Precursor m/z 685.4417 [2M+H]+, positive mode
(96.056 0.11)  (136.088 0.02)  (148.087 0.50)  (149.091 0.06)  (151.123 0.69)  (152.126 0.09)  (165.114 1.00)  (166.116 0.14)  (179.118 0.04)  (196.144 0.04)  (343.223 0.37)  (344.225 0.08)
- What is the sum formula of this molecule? C18H26N6O
- Please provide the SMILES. CCc1nn(C)c(CC)c1CC(=O)N1CCCC1c1ccc(N)nn1
- Instrument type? Bruker timsTOF Pro 2
- Energy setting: 60 eV
- Collision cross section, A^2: 257.6
